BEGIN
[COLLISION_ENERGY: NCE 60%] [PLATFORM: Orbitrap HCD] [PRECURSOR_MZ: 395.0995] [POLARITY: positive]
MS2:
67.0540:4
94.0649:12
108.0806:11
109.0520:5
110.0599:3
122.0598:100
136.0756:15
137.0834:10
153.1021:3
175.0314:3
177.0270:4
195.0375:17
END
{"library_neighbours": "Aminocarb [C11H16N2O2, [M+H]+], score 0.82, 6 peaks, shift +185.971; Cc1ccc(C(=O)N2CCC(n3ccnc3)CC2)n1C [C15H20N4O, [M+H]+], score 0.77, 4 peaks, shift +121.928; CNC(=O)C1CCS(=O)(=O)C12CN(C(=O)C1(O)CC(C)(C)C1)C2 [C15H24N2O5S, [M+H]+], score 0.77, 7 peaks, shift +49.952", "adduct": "[M+H]+", "candidate_formulas": "C14H17F3N4O4S (-0.1 ppm), C9H18ClF3N8O2S (+2.1 ppm), C9H12F6N8O3 (-3.6 ppm), C21H19N2O2PS (+4.4 ppm); 99 CHNOPSFCl formulas within 5 ppm", "formula": "C14H17F3N4O4S", "fragments": "177.0270 C6H4F3N2O+; 136.0756 C8H10NO+; 122.0598 C7H8NO+; 108.0806 C7H10N+; 94.0649 C6H8N+", "groups": "amide, sulfone, pyrazole, trifluoromethyl", "smiles": "CNC(=O)C1CCS(=O)(=O)C12CN(C(=O)c1n[nH]c(C(F)(F)F)c1C)C2"}
